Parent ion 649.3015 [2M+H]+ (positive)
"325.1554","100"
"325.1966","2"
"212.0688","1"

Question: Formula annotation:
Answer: C19H20N2O3
Question: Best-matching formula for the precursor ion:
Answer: C38H41N4O6+
Question: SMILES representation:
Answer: COc1ccc(C(=O)N2CC(O)C3(CC3)C2)cc1-c1ccccn1
Question: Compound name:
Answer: 5-[4-methoxy-3-(pyridin-2-yl)benzoyl]-5-azaspiro[2.4]heptan-7-ol
Question: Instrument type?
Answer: Bruker timsTOF Pro 2
Question: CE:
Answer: 20 eV
Question: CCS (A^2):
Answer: 253.8
